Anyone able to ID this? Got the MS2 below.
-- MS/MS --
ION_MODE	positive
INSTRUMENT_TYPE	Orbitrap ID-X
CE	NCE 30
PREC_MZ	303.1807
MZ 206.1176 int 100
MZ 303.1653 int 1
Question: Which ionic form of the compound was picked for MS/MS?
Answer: [M+H]+
Question: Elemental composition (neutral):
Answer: C16H22N4O2
Question: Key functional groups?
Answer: methoxy; tertiary amine; benzene ring
Question: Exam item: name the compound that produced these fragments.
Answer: 2-[(4,5-dimethyl-4H-1,2,4-triazol-3-yl)methyl]-6,7-dimethoxy-1,2,3,4-tetrahydroisoquinoline
Question: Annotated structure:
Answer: COc1cc2c(cc1OC)CN(Cc1nnc(C)n1C)CC2
